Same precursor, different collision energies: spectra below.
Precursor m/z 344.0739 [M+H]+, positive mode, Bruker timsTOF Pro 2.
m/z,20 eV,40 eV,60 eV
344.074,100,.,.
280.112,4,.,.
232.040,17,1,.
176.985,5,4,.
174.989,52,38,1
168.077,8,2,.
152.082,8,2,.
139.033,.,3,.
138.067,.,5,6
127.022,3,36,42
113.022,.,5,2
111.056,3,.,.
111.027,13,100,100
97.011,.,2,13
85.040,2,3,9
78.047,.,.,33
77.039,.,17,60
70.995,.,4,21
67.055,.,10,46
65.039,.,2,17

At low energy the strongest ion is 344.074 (C13H18N3O4S2+), but at high energy 111.027 (C6H7S+) outgrows it.
fragments: 232.040 C7H10N3O4S+; 174.989 C6H7O2S2+; 111.027 C6H7S+; 97.011 C5H5S+
formula: C13H17N3O4S2
name: 4-[(2,5-dimethylthiophen-3-yl)sulfonyl]-2-(5-methyl-1,3,4-oxadiazol-2-yl)morpholine
smiles: Cc1nnc(C2CN(S(=O)(=O)c3cc(C)sc3C)CCO2)o1
